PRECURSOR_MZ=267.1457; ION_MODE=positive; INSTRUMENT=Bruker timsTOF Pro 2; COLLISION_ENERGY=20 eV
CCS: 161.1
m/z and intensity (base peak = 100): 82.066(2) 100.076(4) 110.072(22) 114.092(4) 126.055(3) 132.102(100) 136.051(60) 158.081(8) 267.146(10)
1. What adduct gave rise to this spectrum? [M+H]+
2. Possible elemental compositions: C12H18N4O3 (+2.0 ppm), C9H19FN4O4 (-2.3 ppm), C12H26O2S2 (+3.8 ppm), C11H23ClN2O3 (-4.9 ppm); 11 CHNOPSFCl formulas within 10 ppm
3. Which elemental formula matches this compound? C12H18N4O3
4. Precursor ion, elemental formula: C12H19N4O3+
5. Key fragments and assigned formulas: 136.051 C6H6N3O+; 132.102 C6H14NO2+; 110.072 C5H8N3+
6. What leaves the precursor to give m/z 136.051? C6H13NO2
7. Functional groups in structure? alcohol; methoxy; urea; pyrrolidine
8. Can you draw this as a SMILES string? COC1CC(CO)N(C(=O)Nc2ccnnc2C)C1
